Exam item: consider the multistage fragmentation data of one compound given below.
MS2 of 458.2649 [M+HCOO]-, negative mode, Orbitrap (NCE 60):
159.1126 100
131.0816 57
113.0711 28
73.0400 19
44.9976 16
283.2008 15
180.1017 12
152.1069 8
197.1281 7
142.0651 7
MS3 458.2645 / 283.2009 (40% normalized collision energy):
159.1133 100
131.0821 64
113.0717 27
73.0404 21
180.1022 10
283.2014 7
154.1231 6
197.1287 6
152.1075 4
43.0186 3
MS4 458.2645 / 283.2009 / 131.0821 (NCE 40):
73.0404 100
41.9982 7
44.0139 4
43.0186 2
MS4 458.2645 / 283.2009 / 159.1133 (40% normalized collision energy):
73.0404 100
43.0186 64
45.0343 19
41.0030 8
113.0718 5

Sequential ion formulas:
C25H36N3O5-, minus C10H9NO2 gives C15H27N2O3-, minus C8H12O gives C7H15N2O2-
State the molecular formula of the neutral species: C24H35N3O3. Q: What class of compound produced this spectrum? Organic acids and derivatives > Carboxylic acids and derivatives > Amino acids, peptides, and analogues. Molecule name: N-(3-ETHOXYPROPYL)-3-(1H-INDOL-3-YL)-2-[(4-METHYLCYCLOHEXYL)FORMAMIDO]PROPANAMIDE. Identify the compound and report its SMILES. CCOCCCNC(=O)C(Cc1c[nH]c2ccccc12)NC(=O)C1CCC(C)CC1.
